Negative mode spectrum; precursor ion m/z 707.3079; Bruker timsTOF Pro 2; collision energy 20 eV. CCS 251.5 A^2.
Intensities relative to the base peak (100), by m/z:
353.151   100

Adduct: [2M-H]-
Formula: C20H22N2O4
Fragments: 353.151 C20H21N2O4-
